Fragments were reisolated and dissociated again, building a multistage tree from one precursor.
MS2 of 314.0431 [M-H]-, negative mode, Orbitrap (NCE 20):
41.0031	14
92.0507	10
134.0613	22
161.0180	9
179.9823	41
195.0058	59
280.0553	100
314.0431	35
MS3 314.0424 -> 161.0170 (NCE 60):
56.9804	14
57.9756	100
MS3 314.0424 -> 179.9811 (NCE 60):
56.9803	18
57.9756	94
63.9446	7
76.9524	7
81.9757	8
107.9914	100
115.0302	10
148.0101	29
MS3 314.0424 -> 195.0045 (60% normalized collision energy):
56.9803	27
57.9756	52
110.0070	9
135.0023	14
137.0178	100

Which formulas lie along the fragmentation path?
C15H12N3OS2- -(C8H8NO)-> C7H4N2S2-
C15H12N3OS2- -(C7H5NO)-> C8H7N2S2-
Formula	C15H13N3OS2
Smiles	O=C(CSCc1ccc2nsnc2c1)Nc1ccccc1
